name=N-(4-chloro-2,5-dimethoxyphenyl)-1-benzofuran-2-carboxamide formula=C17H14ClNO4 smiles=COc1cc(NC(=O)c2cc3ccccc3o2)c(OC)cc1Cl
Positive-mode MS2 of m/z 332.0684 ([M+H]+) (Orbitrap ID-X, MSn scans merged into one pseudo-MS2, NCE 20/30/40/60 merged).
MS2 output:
Tall [>30%]	89.0384 [C7H5+], 145.0282 [C9H5O2+]
Medium [5-30%]	63.0228, 332.0679 [C17H15ClNO4+]
